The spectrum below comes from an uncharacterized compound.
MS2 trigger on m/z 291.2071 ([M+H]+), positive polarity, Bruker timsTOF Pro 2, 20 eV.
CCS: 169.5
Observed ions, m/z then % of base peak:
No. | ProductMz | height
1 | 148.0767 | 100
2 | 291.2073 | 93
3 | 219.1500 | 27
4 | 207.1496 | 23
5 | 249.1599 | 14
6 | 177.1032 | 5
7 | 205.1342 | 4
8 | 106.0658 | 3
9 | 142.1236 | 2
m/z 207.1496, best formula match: C12H19N2O+. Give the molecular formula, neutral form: C17H26N2O2. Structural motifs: amide; tertiary amine; benzene ring. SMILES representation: CC(=O)Nc1cccc(CN(C(C)C)C2CCOCC2)c1.
